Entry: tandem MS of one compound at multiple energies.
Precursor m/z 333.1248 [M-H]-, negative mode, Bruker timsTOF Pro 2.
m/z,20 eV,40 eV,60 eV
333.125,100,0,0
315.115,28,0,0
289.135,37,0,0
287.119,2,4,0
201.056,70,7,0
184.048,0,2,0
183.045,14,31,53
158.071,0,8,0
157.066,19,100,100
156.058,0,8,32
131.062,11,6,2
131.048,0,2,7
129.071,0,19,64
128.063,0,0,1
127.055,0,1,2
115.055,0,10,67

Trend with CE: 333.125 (C20H17N2O3-) dominant early, 157.066 (C11H9O-) dominant late.
FORMULA	C20H18N2O3
SMILES	N#CCc1ccc(NC(=O)CC2(C(=O)O)Cc3ccccc3C2)cc1
